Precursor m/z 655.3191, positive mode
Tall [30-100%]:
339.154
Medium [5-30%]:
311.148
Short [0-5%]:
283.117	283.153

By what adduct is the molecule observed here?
[2M+Na]+
What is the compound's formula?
C15H20N6O2
Structural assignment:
C1C=C(CCNC(=O)c2cn(Cc3noc(C)n3)nn2)CCC1
Instrument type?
Bruker timsTOF Pro 2
Which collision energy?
40 eV
CCS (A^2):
273.2
